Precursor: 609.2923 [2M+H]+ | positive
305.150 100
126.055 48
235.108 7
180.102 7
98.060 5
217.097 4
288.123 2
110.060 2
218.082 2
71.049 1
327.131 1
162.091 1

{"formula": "C16H20N2O4", "precursor_ion": "C32H41N4O8+", "fragments": "305.150 C16H21N2O4+; 235.108 C12H15N2O3+; 180.102 C10H14NO2+; 126.055 C6H8NO2+; 98.060 C5H8NO+", "smiles": "O=C1CC(C(=O)Nc2ccccc2OC2CCOC2)CCN1", "instrument": "Bruker timsTOF Pro 2", "collision_energy": "20/40/60 eV combined", "ccs": "233.6"}
